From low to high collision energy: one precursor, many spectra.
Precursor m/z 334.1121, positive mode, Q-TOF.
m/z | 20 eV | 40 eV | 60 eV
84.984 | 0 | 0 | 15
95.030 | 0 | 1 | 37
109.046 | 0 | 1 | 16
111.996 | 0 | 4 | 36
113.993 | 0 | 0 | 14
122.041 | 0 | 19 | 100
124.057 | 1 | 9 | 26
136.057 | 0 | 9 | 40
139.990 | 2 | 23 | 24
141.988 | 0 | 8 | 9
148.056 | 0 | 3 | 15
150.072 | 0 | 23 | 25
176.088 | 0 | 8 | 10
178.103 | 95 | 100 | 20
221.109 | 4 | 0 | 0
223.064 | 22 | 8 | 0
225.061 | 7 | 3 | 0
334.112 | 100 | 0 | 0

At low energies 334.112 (C17H18ClFN3O+) dominates the spectrum; 122.041 (C7H5FN+) does so at high energies.
1. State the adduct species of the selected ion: [M+H]+
2. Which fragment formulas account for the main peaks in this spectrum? 223.064 C11H12ClN2O+; 178.103 C11H13FN+; 176.088 C11H11FN+; 150.072 C9H9FN+; 148.056 C9H7FN+; 139.990 C6H3ClNO+; 136.057 C8H7FN+; 124.057 C7H7FN+
3. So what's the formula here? C17H17ClFN3O
4. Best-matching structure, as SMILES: O=C(NC1CCCN(c2ccccc2F)C1)c1ccncc1Cl
5. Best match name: 3-chloro-N-[1-(2-fluorophenyl)piperidin-3-yl]pyridine-4-carboxamide
